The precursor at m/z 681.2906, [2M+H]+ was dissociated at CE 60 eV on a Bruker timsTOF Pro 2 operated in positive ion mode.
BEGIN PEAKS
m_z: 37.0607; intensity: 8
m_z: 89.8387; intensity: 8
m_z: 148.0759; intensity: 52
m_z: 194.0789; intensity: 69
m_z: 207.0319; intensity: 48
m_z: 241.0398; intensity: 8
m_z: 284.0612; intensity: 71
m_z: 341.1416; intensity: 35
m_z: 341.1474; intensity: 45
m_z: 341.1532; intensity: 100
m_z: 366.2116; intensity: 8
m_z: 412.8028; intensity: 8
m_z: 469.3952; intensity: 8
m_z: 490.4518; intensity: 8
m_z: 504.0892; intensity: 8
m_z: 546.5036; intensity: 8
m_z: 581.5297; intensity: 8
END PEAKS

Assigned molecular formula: C19H20N2O4. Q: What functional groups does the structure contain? carboxylic acid, amide, benzene ring, pyridine. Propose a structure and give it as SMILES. Cc1cc(C(=O)O)cc(C(=O)N(C)C2CCOC2c2cccnc2)c1.
